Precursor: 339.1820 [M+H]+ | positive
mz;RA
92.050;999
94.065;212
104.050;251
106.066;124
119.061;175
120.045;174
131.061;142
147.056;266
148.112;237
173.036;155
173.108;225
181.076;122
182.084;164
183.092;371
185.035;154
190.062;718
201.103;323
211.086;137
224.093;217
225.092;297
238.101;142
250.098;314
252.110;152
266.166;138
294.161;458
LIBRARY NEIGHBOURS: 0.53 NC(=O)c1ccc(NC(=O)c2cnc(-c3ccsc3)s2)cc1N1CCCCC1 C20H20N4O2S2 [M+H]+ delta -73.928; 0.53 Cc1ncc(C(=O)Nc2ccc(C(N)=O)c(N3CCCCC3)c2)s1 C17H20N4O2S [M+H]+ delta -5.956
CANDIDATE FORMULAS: C19H22N4O2 (+1.3 ppm), C17H27N2O3P (-3.6 ppm), C12H19FN10O (+5.9 ppm); 39 CHNOPSFCl formulas within 10 ppm
FORMULA: C19H22N4O2
SMILES: Cc1cccc(C(=O)Nc2ccc(C(N)=O)c(N3CCCCC3)c2)n1
INSTRUMENT: Bruker timsTOF Pro 2
COLLISION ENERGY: 60 eV
CCS: 190.7
